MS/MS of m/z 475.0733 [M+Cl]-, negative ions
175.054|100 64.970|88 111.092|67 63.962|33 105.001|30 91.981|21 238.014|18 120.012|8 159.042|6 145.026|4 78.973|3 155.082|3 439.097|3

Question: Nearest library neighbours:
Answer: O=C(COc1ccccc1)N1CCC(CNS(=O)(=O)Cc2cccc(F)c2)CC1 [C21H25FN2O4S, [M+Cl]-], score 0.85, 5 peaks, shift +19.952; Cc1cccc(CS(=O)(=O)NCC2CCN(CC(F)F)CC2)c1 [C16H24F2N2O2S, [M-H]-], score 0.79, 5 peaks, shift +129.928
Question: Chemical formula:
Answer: C17H23F3N2O4S2
Question: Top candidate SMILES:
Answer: O=S(=O)(Cc1ccc(C(F)(F)F)cc1)NCC1CCN(S(=O)(=O)C2CC2)CC1
Question: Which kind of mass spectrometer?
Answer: Orbitrap ID-X
Question: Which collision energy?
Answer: NCE 60
